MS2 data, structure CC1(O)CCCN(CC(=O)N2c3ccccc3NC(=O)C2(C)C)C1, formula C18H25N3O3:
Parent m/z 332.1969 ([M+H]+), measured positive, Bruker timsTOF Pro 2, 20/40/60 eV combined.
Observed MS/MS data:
big peaks [over 30%]: [110.0973 [C7H12N+],128.1080 [C7H14NO+],332.1976 [C18H26N3O3+]]
mid-size peaks [5 to 30%]: [98.0973 [C6H12N+],314.1875 [C18H24N3O2+]]
small peaks [up to 5%]: [82.0660 [C5H8N+]]
CCS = 182.9
